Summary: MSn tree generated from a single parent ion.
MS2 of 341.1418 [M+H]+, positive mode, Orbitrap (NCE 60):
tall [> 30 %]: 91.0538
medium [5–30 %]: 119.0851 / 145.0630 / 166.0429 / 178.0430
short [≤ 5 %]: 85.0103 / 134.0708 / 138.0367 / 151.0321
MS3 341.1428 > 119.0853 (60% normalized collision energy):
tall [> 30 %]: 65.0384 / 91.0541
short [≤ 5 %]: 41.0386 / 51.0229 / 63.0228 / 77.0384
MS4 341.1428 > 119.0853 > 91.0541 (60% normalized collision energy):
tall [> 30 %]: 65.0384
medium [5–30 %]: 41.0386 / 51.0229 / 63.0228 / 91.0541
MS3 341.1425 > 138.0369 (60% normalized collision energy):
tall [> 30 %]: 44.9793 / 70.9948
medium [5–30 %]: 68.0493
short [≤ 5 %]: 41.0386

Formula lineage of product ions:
C18H21N4OS+ -(C9H10N4OS)-> C9H11+ -(C2H4)-> C7H7+
- Top-ranked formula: C18H20N4OS
- Molecular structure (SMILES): CCC(C(=O)NCCc1csc(-n2cccn2)n1)c1ccccc1
